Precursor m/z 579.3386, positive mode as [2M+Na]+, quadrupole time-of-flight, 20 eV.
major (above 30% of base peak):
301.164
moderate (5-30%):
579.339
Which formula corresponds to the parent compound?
C14H22N4O2
Annotated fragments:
301.164 C14H22N4NaO2+
